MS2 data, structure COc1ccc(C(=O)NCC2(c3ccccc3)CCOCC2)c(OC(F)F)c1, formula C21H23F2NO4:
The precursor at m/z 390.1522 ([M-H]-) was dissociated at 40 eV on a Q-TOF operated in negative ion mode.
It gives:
#mass | Abundance
340.160 | 100
164.036 | 16
179.060 | 8
164.033 | 7
339.124 | 6
135.010 | 5
180.073 | 5
179.058 | 4
